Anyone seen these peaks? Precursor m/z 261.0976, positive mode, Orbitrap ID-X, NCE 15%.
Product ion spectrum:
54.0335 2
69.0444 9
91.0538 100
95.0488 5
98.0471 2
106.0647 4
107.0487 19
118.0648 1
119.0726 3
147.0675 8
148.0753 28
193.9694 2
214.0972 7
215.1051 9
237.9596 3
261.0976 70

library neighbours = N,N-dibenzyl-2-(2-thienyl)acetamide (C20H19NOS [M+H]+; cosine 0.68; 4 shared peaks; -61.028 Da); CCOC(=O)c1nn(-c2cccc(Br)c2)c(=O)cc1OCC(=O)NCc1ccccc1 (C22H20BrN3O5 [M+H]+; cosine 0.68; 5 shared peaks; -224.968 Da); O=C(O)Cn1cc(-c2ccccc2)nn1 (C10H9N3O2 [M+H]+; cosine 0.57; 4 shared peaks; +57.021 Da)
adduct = [M+H]+
neutral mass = 260.0909
candidate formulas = C12H20O2S2 (-0.6 ppm), C8H16F3N2O2P (+0.7 ppm), C8H17FO8 (-1.6 ppm), C12H12N4O3 (-2.4 ppm), C7H12F4N4O2 (+2.6 ppm); 12 CHNOPSFCl formulas within 5 ppm
formula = C12H12N4O3
fragments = 215.1051 C12H13N3O+, 214.0972 C12H12N3O+, 148.0753 C9H10NO+, 91.0538 C7H7+, 69.0444 C3H5N2+
class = Allyl-type 1,3-dipolar organic compounds / Organic nitro compounds
groups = amide; nitro; benzene ring; imidazole
smiles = O=C(Cn1ccnc1[N+](=O)[O-])NCc1ccccc1
name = Benznidazole
